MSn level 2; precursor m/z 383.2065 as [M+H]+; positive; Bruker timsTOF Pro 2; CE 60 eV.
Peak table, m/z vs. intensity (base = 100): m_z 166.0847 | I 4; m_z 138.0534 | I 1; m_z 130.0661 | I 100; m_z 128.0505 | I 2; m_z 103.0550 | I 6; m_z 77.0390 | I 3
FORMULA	C19H25F3N4O
NAME	3-ethyl-3-[(1H-indol-5-yl)methyl]-1-[1-(2,2,2-trifluoroethyl)piperidin-4-yl]urea
SMILES	C(c1ccc2[nH]ccc2c1)N(CC)C(=O)NC1CCN(CC(F)(F)F)CC1
